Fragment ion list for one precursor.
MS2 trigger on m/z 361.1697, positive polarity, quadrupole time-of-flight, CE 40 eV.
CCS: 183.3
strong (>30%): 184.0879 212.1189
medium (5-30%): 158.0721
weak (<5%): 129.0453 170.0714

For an [M+H]+ ion, the uncharged species has mass 361.1697 - 1.0073 = 360.1624 Da.
formula_candidates=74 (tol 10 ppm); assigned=C18H24N4O2S; error=+1.2 ppm; rdbe=9
Given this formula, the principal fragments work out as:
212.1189 C13H14N3+, loss of C5H11NO2S
184.0879 C11H10N3+, loss of C7H15NO2S
158.0721 C9H8N3+, loss of C9H17NO2S
Possible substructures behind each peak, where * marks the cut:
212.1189 *C1CCCN(c2cnc3ccccc3n2)C1
These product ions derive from O=S(=O)(NC1CCCC1)C1CCCN(c2cnc3ccccc3n2)C1, molecular formula C18H24N4O2S.
